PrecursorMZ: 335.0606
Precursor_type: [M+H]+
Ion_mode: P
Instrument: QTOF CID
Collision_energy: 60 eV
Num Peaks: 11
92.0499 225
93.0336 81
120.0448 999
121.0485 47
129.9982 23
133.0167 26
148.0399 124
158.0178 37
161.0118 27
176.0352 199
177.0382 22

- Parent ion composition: C16H13ClFN2O3+
- Anyone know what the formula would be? C16H12ClFN2O3
- how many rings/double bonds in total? 11
- functional_groups: amide; benzene ring; aryl fluoride; aryl chloride
- Compound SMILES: CN(C(=O)c1cccc2c1oc(=O)n2C)c1ccc(F)c(Cl)c1
